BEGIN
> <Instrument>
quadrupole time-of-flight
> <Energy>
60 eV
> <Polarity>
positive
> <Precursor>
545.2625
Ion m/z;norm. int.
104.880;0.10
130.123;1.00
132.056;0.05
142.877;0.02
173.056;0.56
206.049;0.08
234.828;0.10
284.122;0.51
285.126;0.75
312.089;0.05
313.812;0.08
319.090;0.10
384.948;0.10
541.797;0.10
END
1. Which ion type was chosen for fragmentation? [2M+Na]+
2. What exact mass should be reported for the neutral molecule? 261.1365
3. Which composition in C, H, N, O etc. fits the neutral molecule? C15H19NO3
4. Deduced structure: Cc1cccc(C(=O)N(CC(=O)O)CC2CC2)c1C
5. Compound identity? 2-[N-(cyclopropylmethyl)-1-(2,3-dimethylphenyl)formamido]acetic acid
